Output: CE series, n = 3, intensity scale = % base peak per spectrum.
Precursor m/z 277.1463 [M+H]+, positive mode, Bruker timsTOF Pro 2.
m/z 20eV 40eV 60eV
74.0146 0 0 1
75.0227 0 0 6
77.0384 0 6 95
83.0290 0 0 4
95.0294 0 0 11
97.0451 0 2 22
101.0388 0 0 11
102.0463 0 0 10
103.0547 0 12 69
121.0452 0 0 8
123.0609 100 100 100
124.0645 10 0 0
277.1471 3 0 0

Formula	C14H17FN4O
Smiles	CCCc1nc(C(N)=O)nn1Cc1ccc(F)cc1C
